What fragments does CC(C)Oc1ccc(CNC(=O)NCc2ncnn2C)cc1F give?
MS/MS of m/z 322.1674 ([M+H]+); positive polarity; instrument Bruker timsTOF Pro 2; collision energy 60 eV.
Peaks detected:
[125.0402, 1.00] C7H6FO+
[96.0560, 0.37] C4H6N3+
[84.0560, 0.37] C3H6N3+
[77.0391, 0.26] C6H5+
[105.0342, 0.18]
[113.0829, 0.04] C4H9N4+
CCS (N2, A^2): 180.1
